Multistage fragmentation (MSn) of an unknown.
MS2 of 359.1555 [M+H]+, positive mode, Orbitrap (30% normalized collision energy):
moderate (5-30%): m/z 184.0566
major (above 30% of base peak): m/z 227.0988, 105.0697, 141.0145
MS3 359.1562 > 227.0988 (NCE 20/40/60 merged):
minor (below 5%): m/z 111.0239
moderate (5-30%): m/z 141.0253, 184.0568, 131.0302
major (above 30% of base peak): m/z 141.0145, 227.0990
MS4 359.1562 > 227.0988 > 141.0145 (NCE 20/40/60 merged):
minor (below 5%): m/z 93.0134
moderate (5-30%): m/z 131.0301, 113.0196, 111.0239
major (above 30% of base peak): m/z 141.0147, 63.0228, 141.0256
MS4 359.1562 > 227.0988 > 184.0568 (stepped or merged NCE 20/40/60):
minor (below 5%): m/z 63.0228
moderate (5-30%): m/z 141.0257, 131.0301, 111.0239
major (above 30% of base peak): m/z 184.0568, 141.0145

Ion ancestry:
C20H21F2N2O2+ -(C9H8O)-> C11H13F2N2O+ -(C4H10N2)-> C7H3F2O+
C20H21F2N2O2+ -(C9H8O)-> C11H13F2N2O+ -(C2H5N)-> C9H8F2NO+
What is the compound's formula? C20H20F2N2O2. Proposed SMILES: Cc1ccc(CC(=O)N2CCN(C(=O)c3ccc(F)cc3F)CC2)cc1.
